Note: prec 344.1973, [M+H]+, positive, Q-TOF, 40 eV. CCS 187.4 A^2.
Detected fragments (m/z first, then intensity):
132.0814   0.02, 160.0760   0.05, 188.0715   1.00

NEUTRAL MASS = 343.1896
FORMULA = C19H25N3O3
FRAGMENTS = 188.0715 C11H10NO2+, 160.0760 C10H10NO+
NAME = N-methyl-2-[1-(1-methyl-2-oxo-1,2,3,4-tetrahydroquinolin-6-yl)-N-(3-methylbut-3-en-1-yl)formamido]acetamide
SMILES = C=C(C)CCN(CC(=O)NC)C(=O)c1ccc2c(c1)CCC(=O)N2C
